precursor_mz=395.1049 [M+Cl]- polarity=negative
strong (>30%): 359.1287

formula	C18H21ClN4O2
neutral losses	ClH (hydrogen chloride) to 359.1287
rdbe	10
name	4-[(4aS,7aR)-4-methyl-octahydropyrrolo[3,4-b][1,4]oxazine-6-carbonyl]-2-(3-chlorophenyl)-5-methyl-1H-imidazole
smiles	Cc1[nH]c(-c2cccc(Cl)c2)nc1C(=O)N1CC2OCCN(C)C2C1
instrument	Bruker timsTOF Pro 2
collision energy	20 eV
ccs	278.6
